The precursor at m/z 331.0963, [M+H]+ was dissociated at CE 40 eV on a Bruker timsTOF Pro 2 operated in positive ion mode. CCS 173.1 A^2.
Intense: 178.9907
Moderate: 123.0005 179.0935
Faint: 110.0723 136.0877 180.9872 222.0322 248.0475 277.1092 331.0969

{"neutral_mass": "330.0884", "formula": "C16H15ClN4O2", "rdbe": "11", "smiles": "O=C(c1oc2ccccc2c1Cl)N1CCN(c2ncc[nH]2)CC1"}
